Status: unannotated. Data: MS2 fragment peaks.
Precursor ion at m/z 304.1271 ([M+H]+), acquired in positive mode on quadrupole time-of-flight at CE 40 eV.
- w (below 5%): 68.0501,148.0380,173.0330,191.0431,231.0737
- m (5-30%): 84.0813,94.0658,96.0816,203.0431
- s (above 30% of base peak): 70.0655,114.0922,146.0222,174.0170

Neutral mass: 303.1195
Deduce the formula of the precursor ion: C13H17F3N3O2+
Annotate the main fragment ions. 174.0170 C7H3F3NO+, 146.0222 C6H3F3N+, 114.0922 C6H12NO+
Peak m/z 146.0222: C6H3F3N+
What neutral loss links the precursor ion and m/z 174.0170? C6H14N2O
From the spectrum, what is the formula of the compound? C13H16F3N3O2
Count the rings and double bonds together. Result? 6
Substructures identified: amide, secondary amine, pyridine, trifluoromethyl
Which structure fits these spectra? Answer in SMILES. O=C(NCC1CNCCCO1)c1ncccc1C(F)(F)F
